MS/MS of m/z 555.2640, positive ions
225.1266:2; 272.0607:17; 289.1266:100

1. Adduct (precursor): [2M+Na]+
2. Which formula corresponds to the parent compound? C12H18N4O3
3. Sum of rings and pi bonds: 6
4. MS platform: Bruker timsTOF Pro 2
5. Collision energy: 60 eV
6. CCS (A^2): 220.9
